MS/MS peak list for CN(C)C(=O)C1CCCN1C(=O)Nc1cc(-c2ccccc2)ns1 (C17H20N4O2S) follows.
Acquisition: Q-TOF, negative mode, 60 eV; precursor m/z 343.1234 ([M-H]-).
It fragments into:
65.998	12
81.974	4
135.057	4
160.023	2
175.033	100
199.034	34
201.012	59
227.029	15
242.038	6
270.033	12
270.069	10
Collision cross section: 188.5
